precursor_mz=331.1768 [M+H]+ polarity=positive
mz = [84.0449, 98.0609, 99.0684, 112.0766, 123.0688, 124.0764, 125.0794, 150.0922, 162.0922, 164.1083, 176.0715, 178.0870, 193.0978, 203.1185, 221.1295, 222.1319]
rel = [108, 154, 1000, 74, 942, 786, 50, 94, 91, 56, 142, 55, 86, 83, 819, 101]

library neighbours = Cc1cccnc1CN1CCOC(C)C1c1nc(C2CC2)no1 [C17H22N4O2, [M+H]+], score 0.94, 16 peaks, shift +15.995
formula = C17H22N4O3
smiles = COc1ccnc(CN2CCOC(C)C2c2nc(C3CC3)no2)c1
instrument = Bruker timsTOF Pro 2
collision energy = 40 eV
ccs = 176.1
